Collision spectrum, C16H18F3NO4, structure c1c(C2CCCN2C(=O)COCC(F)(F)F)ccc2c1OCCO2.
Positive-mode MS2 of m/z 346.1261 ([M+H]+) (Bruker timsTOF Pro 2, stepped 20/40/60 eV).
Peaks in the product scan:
113.021 <8> [C3H4F3O+]
115.055 <8>
117.070 <12> [C9H9+]
118.042 <7>
133.065 <6>
145.065 <7> [C10H9O+]
149.060 <10> [C9H9O2+]
174.068 <15>
182.079 <5> [C7H11F3NO+]
189.092 <100>
210.075 <12> [C8H11F3NO2+]
346.127 <24> [C16H19F3NO4+]
CCS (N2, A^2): 172.5
